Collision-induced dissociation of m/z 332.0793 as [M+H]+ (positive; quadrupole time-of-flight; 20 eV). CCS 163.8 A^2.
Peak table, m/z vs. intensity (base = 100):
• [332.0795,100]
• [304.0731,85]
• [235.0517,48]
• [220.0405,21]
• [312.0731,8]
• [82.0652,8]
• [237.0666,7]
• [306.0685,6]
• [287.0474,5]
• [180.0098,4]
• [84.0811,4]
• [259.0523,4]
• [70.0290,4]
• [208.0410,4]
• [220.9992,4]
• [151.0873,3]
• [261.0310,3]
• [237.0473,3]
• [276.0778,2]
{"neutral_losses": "FH (hydrogen fluoride) to 312.0731", "formula": "C12H12F3N5OS", "smiles": "FC(F)(F)c1csc(C2CCCN(C(=O)c3c[nH]nn3)C2)n1"}
